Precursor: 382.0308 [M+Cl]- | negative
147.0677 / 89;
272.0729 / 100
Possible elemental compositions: C11H15FN5O3PS (-0.9 ppm), C15H14ClN5OS (+1.8 ppm), C15H13F4NO2S (+3.1 ppm); 50 CHNOPSFCl formulas within 5 ppm
Identify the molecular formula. C15H14ClN5OS
What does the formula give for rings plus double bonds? 11
2D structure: Cc1cc(C)n2nc(SCC(=O)Nc3ccc(Cl)cc3)nc2n1
Instrument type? Orbitrap ID-X
Collision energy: NCE 60%
